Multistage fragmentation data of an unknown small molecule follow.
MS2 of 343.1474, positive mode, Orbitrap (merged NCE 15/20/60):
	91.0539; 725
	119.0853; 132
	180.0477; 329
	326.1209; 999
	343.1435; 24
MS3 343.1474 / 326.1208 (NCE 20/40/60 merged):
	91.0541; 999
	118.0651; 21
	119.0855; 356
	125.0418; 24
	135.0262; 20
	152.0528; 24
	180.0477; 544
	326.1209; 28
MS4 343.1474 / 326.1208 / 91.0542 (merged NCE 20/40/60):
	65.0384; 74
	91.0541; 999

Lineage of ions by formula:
C19H23N2O2S+, minus H3N gives C19H20NO2S+, minus C12H13NO2S gives C7H7+
adduct	[M+H]+
formula	C19H22N2O2S
smiles	CCC(C(=O)Nc1sc2c(c1C(N)=O)CCCC2)c1ccccc1
name	2-[(2-phenylbutanoyl)amino]-4,5,6,7-tetrahydro-1-benzothiophene-3-carboxamide
